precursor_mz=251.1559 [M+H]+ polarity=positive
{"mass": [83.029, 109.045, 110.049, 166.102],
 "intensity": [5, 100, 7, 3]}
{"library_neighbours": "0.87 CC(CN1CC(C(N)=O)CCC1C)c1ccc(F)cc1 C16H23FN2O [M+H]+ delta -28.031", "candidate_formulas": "C16H23Cl (-0.8 ppm), C14H19FN2O (+1.9 ppm), C13H24ClFO (-5.4 ppm), C7H16F2N8 (+8.1 ppm); 9 CHNOPSFCl formulas within 10 ppm", "formula": "C14H19FN2O", "fragments": "109.045 C7H6F+", "groups": "amide, primary amine, benzene ring, aryl fluoride", "smiles": "CCC(N)C(=O)N(Cc1cccc(F)c1)C1CC1", "instrument": "Bruker timsTOF Pro 2", "collision_energy": "40 eV", "ccs": "159.8"}
